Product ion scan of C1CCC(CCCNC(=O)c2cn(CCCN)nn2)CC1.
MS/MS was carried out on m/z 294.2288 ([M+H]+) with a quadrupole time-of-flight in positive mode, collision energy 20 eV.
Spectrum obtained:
Tall [> 30 %]: m/z 266.224, 125.072
Medium [5–30 %]: m/z 294.230, 277.203, 142.160, 124.088, 97.077
Short [≤ 5 %]: m/z 223.181, 180.139, 154.160, 99.092, 83.086
